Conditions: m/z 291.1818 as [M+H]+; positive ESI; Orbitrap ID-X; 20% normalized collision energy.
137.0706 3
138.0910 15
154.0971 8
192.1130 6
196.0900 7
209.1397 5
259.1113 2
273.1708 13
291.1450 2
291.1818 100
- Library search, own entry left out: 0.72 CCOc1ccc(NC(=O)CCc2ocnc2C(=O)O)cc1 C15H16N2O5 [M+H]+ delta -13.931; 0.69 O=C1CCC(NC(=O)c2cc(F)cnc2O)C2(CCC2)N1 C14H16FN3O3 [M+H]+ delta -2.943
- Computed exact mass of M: 290.1743
- Predicted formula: C15H22N4O2
- PRECURSOR_FORMULA: C15H23N4O2+
- Major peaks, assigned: 273.1708 C15H21N4O+; 209.1397 C10H17N4O+; 192.1130 C10H14N3O+; 154.0971 C7H12N3O+; 138.0910 C8H12NO+
- Identify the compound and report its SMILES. C1CC(NC(=O)C2CC2C)C(Nc2ccnc(C)n2)CO1
